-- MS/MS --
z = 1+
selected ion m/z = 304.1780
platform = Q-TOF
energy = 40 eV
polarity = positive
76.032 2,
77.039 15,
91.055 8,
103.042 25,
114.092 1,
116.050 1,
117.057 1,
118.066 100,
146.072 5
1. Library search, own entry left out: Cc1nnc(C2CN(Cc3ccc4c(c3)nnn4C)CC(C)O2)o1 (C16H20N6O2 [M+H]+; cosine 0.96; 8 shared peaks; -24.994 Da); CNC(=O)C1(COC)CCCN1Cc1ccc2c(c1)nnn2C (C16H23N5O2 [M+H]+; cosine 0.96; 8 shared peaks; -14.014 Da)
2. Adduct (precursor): [M+H]+
3. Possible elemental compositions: C15H21N5O2 (+4.0 ppm), C15H29NOS2 (+5.5 ppm), C12H25ClF3N3 (+6.0 ppm); 16 CHNOPSFCl formulas within 10 ppm
4. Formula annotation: C15H21N5O2
5. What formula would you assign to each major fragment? 146.072 C8H8N3+; 91.055 C7H7+; 77.039 C6H5+
6. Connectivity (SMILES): COCC1(C(N)=O)CCCN1Cc1ccc2c(c1)nnn2C
